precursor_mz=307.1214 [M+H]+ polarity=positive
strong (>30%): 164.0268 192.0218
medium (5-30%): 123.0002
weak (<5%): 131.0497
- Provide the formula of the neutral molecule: C16H19ClN2O2
- Formula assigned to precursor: C16H20ClN2O2+
- Deduced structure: c1ccc2c(c1)c(Cl)c(C(=O)NCC1CCCC1O)n2C
- Instrument: Bruker timsTOF Pro 2
- Energy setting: 40 eV
- CCS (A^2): 170.1
